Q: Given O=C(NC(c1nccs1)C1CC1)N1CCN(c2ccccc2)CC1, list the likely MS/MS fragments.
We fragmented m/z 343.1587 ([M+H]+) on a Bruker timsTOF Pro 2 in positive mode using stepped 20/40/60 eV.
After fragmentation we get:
strong (>30%): 138.038 [C7H8NS+] 163.124 [C10H15N2+]
medium (5-30%): 120.081 [C8H10N+] 123.014 [C6H5NS+] 136.023 [C7H6NS+] 181.044 [C8H9N2OS+]
weak (<5%): 98.007 [C4H4NS+] 105.058 [C7H7N+] 118.066 [C8H8N+] 189.103 [C11H13N2O+] 343.160 [C18H23N4OS+]
Collision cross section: 186.4
